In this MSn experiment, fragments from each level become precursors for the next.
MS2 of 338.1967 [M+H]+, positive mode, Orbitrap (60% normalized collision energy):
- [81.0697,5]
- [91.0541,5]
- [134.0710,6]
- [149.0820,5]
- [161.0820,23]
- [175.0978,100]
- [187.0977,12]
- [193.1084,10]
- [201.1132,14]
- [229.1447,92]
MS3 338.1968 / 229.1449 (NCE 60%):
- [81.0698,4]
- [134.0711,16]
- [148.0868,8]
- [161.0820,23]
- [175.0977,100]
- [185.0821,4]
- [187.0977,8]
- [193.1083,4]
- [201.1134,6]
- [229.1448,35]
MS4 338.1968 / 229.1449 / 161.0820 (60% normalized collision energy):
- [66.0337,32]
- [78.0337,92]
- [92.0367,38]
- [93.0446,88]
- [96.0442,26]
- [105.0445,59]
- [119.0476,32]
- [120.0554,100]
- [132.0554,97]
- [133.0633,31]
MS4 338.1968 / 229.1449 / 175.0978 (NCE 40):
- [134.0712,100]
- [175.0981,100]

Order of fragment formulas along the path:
C19H24N5O+, minus C6H7NO gives C13H17N4+, minus C5H8 gives C8H9N4+
C19H24N5O+, minus C6H7NO gives C13H17N4+, minus C4H6 gives C9H11N4+
1. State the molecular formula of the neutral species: C19H23N5O
2. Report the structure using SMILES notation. n1cccc2nc(N3CCCC(COc4cccc(C)n4)C3)n(C)c12
